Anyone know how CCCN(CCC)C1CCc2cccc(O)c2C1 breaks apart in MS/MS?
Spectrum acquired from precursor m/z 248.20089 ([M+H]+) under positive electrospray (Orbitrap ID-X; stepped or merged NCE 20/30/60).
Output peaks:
HIGH (> 30 %) | 248.20104, 147.08019, 102.12738
MID (5–30 %) | 132.05683, 119.08535, 107.04896, 91.05399
LOW (≤ 5 %) | 60.08058
